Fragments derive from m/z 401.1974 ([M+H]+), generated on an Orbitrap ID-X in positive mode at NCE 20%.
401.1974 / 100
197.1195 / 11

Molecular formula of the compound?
C21H25FN4O3
Identify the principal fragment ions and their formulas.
197.1195 C9H14FN4+
Top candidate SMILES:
N1(c2ncnc(C)c2F)CCN(C(=O)COc2cccc3c2OC(C)(C)C3)CC1
